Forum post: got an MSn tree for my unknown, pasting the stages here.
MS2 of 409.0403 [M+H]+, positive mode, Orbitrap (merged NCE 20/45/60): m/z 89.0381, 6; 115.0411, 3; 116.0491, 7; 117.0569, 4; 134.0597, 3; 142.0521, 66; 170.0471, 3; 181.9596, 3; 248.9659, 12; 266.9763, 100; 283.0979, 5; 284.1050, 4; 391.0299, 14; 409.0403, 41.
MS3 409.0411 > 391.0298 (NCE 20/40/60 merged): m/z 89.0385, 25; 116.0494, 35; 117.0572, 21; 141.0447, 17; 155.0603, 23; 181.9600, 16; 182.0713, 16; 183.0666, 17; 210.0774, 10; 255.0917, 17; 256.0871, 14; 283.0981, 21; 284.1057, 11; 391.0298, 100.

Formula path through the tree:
C18H14BrN6O+ -(H2O)-> C18H12BrN6+
Proposed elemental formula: C18H13BrN6O
Enter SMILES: O=C(Nc1cn[nH]c1-c1ccccn1)c1ccn(-c2ccc(Br)cc2)n1
